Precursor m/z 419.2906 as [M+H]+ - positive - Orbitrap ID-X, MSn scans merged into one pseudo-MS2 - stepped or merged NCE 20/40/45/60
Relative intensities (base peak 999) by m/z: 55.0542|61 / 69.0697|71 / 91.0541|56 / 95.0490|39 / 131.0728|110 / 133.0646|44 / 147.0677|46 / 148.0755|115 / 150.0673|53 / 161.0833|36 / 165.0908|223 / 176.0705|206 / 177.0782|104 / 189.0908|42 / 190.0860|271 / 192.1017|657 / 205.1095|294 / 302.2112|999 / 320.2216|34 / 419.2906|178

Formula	C24H38N2O4
Class	Organic acids and derivatives > Carboxylic acids and derivatives
Smiles	COc1cc2c(cc1OC)C1CC(OC(=O)C(N)C(C)C)C(CC(C)C)CN1CC2
Name	Valbenazine
